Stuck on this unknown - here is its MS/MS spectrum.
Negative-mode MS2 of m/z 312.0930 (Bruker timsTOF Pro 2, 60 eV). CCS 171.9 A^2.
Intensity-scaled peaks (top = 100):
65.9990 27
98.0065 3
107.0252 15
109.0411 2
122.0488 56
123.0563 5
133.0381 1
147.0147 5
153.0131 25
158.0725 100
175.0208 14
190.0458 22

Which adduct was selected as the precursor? [M-H]-. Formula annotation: C15H15N5OS. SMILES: S(Cc1nc(C)cc(O)n1)c1nnc(-c2ccccc2)n1C. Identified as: 6-methyl-2-{[(4-methyl-5-phenyl-4H-1,2,4-triazol-3-yl)sulfanyl]methyl}pyrimidin-4-ol.
